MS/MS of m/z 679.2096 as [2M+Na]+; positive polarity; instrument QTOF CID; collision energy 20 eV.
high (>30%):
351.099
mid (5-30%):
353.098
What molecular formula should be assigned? C14H20N2O5S. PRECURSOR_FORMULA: C28H40N4NaO10S2+.
